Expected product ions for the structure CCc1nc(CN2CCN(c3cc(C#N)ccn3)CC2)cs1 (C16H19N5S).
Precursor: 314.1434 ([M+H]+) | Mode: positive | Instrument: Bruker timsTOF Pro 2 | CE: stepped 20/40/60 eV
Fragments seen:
INTENSE, over 30%: [70.995; 126.038 [C6H8NS+]; 314.144 [C16H20N5S+]]
MODERATE, 5 to 30%: [128.036 [C8H4N2+]; 146.072 [C8H8N3+]]
FAINT, up to 5%: [103.029 [C6H3N2+]; 169.080 [C8H13N2S+]; 172.088 [C10H10N3+]; 187.098 [C10H11N4+]; 271.102 [C14H15N4S+]]
Ion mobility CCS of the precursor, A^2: 182.1
